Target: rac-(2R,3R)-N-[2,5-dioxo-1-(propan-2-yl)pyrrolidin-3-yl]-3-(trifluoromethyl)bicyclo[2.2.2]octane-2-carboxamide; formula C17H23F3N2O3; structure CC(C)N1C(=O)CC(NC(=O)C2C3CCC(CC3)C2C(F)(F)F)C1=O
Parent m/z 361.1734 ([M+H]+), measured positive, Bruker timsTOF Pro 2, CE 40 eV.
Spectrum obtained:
(115.036 | 11) | (135.042 | 100) | (137.077 | 6) | (149.058 | 3) | (157.086 | 14) | (177.089 | 74)
CCS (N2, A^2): 182.4
